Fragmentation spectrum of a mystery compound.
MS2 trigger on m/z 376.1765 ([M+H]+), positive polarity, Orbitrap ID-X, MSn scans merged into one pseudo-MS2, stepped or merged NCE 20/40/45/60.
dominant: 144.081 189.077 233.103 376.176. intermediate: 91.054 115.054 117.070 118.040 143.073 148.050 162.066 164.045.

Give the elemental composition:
C21H21N5O2
Top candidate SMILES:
O=c1c2cnc(N3CCOCC3)nc2ccn1CCc1c[nH]c2ccccc12
